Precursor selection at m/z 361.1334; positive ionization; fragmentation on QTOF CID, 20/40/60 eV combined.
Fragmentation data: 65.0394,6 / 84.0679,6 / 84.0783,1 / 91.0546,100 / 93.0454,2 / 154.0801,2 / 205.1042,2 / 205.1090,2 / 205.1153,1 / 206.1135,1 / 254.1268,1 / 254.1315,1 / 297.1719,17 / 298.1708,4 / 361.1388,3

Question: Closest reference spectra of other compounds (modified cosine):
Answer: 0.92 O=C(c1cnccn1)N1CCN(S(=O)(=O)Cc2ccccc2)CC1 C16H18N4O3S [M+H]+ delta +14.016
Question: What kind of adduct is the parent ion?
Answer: [M+H]+
Question: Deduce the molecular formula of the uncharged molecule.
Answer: C17H20N4O3S
Question: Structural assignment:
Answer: Cc1cnc(C(=O)N2CCN(S(=O)(=O)Cc3ccccc3)CC2)cn1
